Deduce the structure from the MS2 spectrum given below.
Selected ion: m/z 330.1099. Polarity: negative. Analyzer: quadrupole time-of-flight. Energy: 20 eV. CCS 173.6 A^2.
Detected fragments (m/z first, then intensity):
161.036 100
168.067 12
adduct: [M-H]-
neutral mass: 331.1168
precursor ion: C16H16N3O5-
fragments: 168.067 C8H10NO3-; 161.036 C8H5N2O2-
formula: C16H17N3O5
rdbe: 10
name: (2R)-1-[3-(2,4-dioxo-1,2,3,4-tetrahydroquinazolin-1-yl)propanoyl]pyrrolidine-2-carboxylic acid
smiles: O=C(O)C1CCCN1C(=O)CCn1c(=O)[nH]c(=O)c2ccccc21
